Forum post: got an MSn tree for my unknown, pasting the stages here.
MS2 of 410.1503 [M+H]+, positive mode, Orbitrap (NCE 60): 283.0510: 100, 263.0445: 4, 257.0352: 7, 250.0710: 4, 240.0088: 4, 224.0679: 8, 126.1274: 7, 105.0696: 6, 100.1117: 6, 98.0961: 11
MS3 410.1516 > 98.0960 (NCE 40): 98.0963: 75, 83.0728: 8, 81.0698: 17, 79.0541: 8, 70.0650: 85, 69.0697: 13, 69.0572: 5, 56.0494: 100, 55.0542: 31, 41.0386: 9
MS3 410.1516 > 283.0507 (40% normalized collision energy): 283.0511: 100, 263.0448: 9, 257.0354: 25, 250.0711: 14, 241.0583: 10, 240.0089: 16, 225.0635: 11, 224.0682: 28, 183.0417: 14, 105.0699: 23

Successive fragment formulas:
C20H23F3N3OS+ -(C14H11F3N2OS)-> C6H12N+
C20H23F3N3OS+ -(C7H13NO)-> C13H10F3N2S+
{"formula": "C20H22F3N3OS", "smiles": "CC(Sc1nc(-c2ccccc2)cc(C(F)(F)F)n1)C(=O)N1CCCC(C)C1"}
